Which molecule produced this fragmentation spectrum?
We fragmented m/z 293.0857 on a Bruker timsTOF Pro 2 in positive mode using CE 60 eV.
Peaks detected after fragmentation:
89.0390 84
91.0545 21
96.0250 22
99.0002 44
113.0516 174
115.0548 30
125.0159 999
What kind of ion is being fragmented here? [M+H]+
Q: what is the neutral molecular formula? C15H14ClFN2O
Tentative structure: CC(C)(C(=O)Nc1ccncc1F)c1ccccc1Cl
